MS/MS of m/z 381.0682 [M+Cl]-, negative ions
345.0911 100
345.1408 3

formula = C20H15ClN4
groups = benzene ring; pyridine; pyrimidine; aryl chloride
smiles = Clc1ccc(-c2nc(NCc3cccnc3)c3ccccc3n2)cc1
instrument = Orbitrap ID-X
collision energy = 15% (normalized)
